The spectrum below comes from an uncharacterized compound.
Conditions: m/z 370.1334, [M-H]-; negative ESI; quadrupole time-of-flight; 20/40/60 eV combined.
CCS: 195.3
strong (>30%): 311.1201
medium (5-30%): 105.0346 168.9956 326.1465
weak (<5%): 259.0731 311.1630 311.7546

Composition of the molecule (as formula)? C17H25NO6S
What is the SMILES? COc1ccc(CC(=O)O)cc1S(=O)(=O)N(C)C1CCC(OC)CC1
Exam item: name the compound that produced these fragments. 2-{4-methoxy-3-[(4-methoxycyclohexyl)(methyl)sulfamoyl]phenyl}acetic acid
